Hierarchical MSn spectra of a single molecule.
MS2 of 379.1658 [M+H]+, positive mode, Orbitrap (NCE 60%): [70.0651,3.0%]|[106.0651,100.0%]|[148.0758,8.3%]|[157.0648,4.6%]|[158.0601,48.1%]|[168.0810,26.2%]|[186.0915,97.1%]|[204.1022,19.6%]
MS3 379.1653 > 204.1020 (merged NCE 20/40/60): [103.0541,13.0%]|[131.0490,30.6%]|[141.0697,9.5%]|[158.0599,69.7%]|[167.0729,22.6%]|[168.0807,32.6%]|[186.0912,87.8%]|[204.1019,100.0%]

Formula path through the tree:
C22H23N2O4+ -(C10H9NO2)-> C12H14NO2+
1. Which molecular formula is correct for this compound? C22H22N2O4
2. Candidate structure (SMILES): CC(=O)Nc1ccc(CC(=O)N2CCCC3(C2)OC(=O)c2ccccc23)cc1
